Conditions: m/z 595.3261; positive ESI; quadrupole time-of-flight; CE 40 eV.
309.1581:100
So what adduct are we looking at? [2M+Na]+. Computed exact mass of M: 286.1681. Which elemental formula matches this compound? C17H22N2O2. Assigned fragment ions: 309.1581 C17H22N2NaO2+.
